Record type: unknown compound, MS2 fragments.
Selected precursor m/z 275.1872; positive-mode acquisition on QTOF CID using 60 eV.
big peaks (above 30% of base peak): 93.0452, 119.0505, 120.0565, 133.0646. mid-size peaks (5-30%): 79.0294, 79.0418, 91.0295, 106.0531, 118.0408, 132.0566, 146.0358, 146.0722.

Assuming [M+H]+, subtracting the adduct gives 275.1872 - 1.0073 = 274.1799 Da for the neutral.
The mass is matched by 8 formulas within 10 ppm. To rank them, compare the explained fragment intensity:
C15H22N4O +2.1 ppm, 90%
C8H19FN10 +7.7 ppm, 24%
C13H27N2O2P -4.0 ppm, 13%
C14H27ClN2O -4.6 ppm, 10%
For C15H22N4O, m/z 146.0358 corresponds to C7H4N3O+; C8H19FN10 offers no such fragment.
Final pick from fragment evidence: C15H22N4O, at +2.1 ppm, RDBE 7.
The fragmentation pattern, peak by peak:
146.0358 C7H4N3O+, loss of C8H19N
120.0565 C6H6N3+, loss of C9H17NO
118.0408 C6H4N3+, loss of C9H19NO
79.0418 C5H5N+, loss of C10H18N3O
Bond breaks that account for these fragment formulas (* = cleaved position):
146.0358 *C(=O)c1cnc2cccnn12
120.0565 *c1cnc2cccnn12
118.0408 *c1cnc2cccnn12
Identified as N,N-dibutylimidazo[1,2-b]pyridazine-3-carboxamide (C15H22N4O); SMILES: CCCCN(CCCC)C(=O)c1cnc2cccnn12
